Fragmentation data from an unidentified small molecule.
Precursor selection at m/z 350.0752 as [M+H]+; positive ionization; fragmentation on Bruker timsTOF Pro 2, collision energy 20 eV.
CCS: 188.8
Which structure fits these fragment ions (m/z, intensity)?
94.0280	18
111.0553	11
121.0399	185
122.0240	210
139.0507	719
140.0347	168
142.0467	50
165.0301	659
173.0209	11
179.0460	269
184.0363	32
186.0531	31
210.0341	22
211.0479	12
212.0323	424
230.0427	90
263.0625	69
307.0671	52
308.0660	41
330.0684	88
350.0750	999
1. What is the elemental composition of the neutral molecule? C16H10F3N3O3
2. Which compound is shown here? 2-oxo-N-{3-[4-(trifluoromethyl)phenyl]-1,2-oxazol-5-yl}-1,2-dihydropyridine-4-carboxamide
3. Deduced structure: O=C(Nc1cc(-c2ccc(C(F)(F)F)cc2)no1)c1cc[nH]c(=O)c1
